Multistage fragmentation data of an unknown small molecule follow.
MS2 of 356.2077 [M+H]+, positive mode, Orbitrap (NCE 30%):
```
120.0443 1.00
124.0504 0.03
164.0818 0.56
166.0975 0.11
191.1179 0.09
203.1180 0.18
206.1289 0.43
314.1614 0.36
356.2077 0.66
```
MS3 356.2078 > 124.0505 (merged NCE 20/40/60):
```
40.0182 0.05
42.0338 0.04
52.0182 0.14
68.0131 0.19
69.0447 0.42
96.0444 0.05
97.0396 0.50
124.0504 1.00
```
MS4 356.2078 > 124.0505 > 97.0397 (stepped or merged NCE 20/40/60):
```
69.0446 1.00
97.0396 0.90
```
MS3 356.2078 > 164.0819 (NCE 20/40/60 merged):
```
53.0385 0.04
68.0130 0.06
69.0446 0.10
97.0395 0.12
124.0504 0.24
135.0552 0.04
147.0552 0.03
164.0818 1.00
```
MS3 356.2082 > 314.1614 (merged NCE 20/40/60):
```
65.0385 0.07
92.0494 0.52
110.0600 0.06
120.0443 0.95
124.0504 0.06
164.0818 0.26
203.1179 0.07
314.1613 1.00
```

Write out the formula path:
C19H26N5O2+ -(C14H20N2O)-> C5H6N3O+ -(CHN)-> C4H5N2O+
C19H26N5O2+ -(C11H16N2O)-> C8H10N3O+
C19H26N5O2+ -(C3H6)-> C16H20N5O2+
- Candidate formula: C19H25N5O2
- Molecule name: N,6-DIMETHYL-N-[1-(3-PROPOXYPYRAZIN-2-YL)PYRROLIDIN-3-YL]PYRIDINE-3-CARBOXAMIDE
- Proposed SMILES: n1ccnc(OCCC)c1N1CCC(N(C)C(=O)c2ccc(C)nc2)C1
